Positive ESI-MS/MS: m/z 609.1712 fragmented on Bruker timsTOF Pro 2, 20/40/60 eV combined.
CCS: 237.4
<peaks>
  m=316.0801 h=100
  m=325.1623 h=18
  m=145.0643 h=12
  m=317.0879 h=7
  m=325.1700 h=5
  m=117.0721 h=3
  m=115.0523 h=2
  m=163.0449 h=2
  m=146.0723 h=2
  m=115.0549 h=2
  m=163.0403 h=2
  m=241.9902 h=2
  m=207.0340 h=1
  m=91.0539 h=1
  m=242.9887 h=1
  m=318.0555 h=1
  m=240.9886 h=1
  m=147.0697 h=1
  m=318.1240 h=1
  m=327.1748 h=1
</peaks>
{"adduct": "[2M+Na]+", "neutral_mass": "293.0899", "formula": "C14H15NO6", "rdbe": "8", "smiles": "O=C(O)C1CN(C(=O)c2ccc3c(c2)OCCO3)CCO1"}
